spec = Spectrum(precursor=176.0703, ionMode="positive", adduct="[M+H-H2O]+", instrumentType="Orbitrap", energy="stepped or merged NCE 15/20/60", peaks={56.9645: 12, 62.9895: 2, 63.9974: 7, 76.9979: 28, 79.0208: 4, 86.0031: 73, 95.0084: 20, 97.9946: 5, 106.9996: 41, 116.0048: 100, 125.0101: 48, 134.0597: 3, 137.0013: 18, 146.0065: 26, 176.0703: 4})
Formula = C10H11NO3
Smiles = c1(C(=O)O)cccc(NC(C)=O)c1C
Name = 3-ACETAMIDO-2-METHYLBENZOIC ACID
